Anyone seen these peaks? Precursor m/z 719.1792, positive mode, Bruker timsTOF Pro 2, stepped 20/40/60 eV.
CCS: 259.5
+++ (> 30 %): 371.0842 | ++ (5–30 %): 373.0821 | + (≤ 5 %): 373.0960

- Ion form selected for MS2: [2M+Na]+
- How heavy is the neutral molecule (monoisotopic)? 348.0944
- Which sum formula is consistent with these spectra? C17H17FN2O3S
